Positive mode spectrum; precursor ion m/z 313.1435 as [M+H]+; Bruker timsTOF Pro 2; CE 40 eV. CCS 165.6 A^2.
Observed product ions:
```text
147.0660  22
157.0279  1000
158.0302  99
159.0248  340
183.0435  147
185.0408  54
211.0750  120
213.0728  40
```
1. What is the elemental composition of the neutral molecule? C14H21ClN4O2
2. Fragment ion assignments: 183.0435 C7H8ClN4+, 157.0279 C5H6ClN4+
3. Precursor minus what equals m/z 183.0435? C7H14O2
4. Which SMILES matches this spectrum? c1(N)ncnc(N2CCC(OCC3CCCO3)CC2)c1Cl
